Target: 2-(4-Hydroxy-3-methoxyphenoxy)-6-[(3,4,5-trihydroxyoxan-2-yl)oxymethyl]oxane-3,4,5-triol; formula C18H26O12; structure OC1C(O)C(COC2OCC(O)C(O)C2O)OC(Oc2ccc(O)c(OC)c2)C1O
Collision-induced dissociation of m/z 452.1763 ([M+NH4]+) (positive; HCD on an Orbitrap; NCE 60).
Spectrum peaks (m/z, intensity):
mz         I
45.0334    16
57.0333    55
61.0282    13
69.0332    38
71.0125    6
73.0281    79
81.0333    9
85.0281    40
87.0435    4
97.0282    31
109.0282   100
115.0388   8
133.0281   6
141.0546   11
147.0440   5
177.0548   8
